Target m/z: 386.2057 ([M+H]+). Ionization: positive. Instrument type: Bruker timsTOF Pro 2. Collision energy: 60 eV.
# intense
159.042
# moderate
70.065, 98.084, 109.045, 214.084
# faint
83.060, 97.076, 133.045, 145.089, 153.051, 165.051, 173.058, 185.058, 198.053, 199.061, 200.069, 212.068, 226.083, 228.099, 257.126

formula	C19H26F3N3O2
smiles	CC1CN(C(=O)CN2CCN(Cc3cccc(C(F)(F)F)c3)CC2)CCO1
